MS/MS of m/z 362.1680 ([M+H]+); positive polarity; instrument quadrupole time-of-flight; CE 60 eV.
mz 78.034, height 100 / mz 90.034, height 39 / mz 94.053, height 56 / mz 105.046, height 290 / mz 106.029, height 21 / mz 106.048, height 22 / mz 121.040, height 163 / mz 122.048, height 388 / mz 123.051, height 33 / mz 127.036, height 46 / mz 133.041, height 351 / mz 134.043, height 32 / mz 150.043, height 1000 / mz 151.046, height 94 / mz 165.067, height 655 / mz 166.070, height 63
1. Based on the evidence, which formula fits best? C19H21F2N3O2
2. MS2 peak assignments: 165.067 C8H9N2O2+, 150.043 C7H6N2O2+, 127.036 C7H5F2+, 90.034 C6H4N+, 78.034 C5H4N+
3. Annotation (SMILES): COc1ccc(NC(=O)N2CCCC(c3cc(F)ccc3F)C2)c(C)n1
4. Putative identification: 3-(2,5-difluorophenyl)-N-(6-methoxy-2-methylpyridin-3-yl)piperidine-1-carboxamide
